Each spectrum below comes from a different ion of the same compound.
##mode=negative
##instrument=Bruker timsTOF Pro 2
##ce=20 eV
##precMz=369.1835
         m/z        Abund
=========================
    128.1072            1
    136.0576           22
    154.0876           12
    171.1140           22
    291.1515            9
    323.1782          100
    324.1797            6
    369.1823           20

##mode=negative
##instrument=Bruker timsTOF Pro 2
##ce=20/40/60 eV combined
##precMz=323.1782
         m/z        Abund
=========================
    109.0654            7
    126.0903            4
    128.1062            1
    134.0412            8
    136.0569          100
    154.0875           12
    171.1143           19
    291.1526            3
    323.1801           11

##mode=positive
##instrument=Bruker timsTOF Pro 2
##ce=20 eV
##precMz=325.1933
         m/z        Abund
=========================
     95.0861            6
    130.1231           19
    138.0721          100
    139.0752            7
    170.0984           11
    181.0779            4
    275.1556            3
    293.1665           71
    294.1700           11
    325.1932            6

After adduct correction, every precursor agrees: 324.1853 from 369.1835 as [M+HCOO]-; 324.1855 from 323.1782 as [M-H]-; 324.1860 from 325.1933 as [M+H]+.
Question: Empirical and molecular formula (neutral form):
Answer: C17H25FN2O3
Question: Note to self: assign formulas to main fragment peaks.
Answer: from the [M+HCOO]- precursor, 323.1782 C17H24FN2O3-, 291.1515 C16H20FN2O2-, 171.1140 C8H15N2O2-, 154.0876 C8H12NO2-, 136.0576 C8H7FN-
Question: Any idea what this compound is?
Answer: 1-[2-(4-fluorophenyl)-2-methoxyethyl]-3-[2-(hydroxymethyl)cyclohexyl]urea
Question: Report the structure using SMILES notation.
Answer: COC(CNC(=O)NC1CCCCC1CO)c1ccc(F)cc1
